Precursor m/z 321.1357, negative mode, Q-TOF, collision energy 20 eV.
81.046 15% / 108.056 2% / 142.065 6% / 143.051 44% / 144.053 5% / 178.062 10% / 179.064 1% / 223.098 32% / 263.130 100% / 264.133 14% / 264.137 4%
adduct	[M-H]-
formula	C18H18N4O2
fragments	263.130 C16H15N4-; 178.062 C8H8N3O2-; 143.051 C10H7O-
groups	amide, benzene ring
smiles	c1nnc(CNC(=O)COc2ccc3ccccc3c2)n1C1CC1
